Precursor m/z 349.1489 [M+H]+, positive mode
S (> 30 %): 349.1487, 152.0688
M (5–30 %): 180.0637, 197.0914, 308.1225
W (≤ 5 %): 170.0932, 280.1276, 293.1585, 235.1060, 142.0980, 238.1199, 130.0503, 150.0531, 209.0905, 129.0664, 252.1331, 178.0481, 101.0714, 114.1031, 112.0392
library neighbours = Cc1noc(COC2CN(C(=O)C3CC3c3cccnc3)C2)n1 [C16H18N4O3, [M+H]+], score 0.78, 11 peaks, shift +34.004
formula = C14H19F3N4O3
groups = amide; tertiary amine; pyrrolidine; trifluoromethyl
smiles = Cc1noc(COC2CN(C(=O)C3CCN(CC(F)(F)F)C3)C2)n1
name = 3-methyl-5-[({1-[1-(2,2,2-trifluoroethyl)pyrrolidine-3-carbonyl]azetidin-3-yl}oxy)methyl]-1,2,4-oxadiazole
instrument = Bruker timsTOF Pro 2
collision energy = 20 eV
ccs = 177.2
